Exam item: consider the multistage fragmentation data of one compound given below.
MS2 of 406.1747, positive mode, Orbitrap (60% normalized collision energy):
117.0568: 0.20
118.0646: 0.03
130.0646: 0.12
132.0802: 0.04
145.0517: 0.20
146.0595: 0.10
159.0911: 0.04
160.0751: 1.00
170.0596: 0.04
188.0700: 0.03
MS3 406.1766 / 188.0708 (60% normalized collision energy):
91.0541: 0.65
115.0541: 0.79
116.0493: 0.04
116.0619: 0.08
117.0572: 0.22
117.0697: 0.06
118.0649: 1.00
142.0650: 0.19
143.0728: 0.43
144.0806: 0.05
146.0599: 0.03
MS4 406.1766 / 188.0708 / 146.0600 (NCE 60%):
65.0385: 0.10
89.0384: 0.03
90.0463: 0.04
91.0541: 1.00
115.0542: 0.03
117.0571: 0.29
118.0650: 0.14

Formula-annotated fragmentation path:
C23H24N3O4+, minus C12H14N2O2 gives C11H10NO2+, minus C2H2O gives C9H8NO+
{"adduct": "[M+H]+", "formula": "C23H23N3O4", "class": "Carboxylic acids and derivatives", "smiles": "COc1ccc2c(ccn2CCC(=O)NC(Cc2c[nH]c3ccccc23)C(=O)O)c1"}
